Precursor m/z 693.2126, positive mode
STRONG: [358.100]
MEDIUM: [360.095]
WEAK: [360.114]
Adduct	[2M+Na]+
Formula	C16H18FN3O2S
Instrument	Bruker timsTOF Pro 2
Collision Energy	40 eV
Ccs	242.5
